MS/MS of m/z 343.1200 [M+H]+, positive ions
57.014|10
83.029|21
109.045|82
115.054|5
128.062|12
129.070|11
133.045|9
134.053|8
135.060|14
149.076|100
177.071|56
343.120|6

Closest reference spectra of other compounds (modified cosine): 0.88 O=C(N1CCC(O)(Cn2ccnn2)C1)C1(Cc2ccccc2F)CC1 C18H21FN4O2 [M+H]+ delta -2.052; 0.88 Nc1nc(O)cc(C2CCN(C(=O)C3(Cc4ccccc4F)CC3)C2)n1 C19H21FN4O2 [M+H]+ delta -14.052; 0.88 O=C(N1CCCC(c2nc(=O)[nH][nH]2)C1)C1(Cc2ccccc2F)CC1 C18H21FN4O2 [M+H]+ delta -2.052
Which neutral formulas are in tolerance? C17H15FN4O3 (-0.3 ppm), C9H17ClF2N8O2 (-1.1 ppm), C11H20ClF5N2O2 (-1.8 ppm), C14H24F2O3S2 (-2.2 ppm), C12H24ClN2O5P (+4.6 ppm); 41 CHNOPSFCl formulas within 5 ppm
What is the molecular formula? C17H15FN4O3
What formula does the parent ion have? C17H16FN4O3+
Are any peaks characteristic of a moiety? 109.045 = fluorobenzyl
SMILES: Cn1cc(-c2noc(C3(Cc4ccc(F)cc4)CC3)n2)c(=O)[nH]c1=O
Which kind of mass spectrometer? Orbitrap ID-X, MSn scans merged into one pseudo-MS2
CE: merged NCE 20/30/40/60
